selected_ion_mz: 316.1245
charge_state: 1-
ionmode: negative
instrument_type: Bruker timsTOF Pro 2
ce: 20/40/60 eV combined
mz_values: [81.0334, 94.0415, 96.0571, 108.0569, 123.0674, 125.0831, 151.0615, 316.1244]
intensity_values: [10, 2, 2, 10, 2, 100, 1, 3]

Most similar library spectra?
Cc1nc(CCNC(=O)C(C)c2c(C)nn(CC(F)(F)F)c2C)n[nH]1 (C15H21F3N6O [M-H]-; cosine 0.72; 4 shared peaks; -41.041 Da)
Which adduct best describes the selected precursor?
[M-H]-
Assigned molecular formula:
C15H19N5OS
SMILES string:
O=C(NCCCc1nc[nH]n1)NC1CCSc2ccccc21
